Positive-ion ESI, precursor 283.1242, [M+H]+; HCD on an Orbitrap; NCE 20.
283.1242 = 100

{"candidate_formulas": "C17H15FN2O (+0.3 ppm), C10H23N2O3PS (+0.8 ppm), C9H16F6N2O (+0.9 ppm), C7H13F3N8O (+1.7 ppm), C9H19FN4O3S (+2.6 ppm); 12 CHNOPSFCl formulas within 5 ppm", "formula": "C17H15FN2O", "smiles": "CC1=NC(Cc2ccccc2)C(=O)Nc2ccc(F)cc21"}
